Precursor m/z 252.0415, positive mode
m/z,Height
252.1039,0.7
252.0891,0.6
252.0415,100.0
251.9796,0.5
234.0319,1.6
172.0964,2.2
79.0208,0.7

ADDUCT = [M+H]+
NEUTRAL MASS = 251.0349
FORMULA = C12H10ClNO3
SMILES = c1(Cl)ccc2c(c1)c(=O)c(C(=O)O)cn2CC
INSTRUMENT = Orbitrap ID-X
COLLISION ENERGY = NCE 20
